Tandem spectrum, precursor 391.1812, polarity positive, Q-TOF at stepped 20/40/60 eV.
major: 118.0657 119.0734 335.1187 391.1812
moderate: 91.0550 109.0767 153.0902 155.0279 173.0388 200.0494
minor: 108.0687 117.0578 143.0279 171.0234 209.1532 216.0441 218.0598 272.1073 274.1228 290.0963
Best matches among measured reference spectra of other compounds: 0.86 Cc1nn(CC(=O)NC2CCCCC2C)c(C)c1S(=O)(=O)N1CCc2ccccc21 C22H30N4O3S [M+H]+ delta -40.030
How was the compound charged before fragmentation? [M+H]+
Identify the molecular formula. C19H26N4O3S
Major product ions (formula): 335.1187 C15H19N4O3S+, 119.0734 C8H9N+, 118.0657 C8H8N+
Neutral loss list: C4H8 (butene) to 335.1187
Diagnostic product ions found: 91.0550 = benzyl/tropylium
Assigned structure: Cc1nn(CC(=O)NC(C)(C)C)c(C)c1S(=O)(=O)N1CCc2ccccc21
Name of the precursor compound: N-tert-butyl-2-[4-(2,3-dihydro-1H-indole-1-sulfonyl)-3,5-dimethyl-1H-pyrazol-1-yl]acetamide
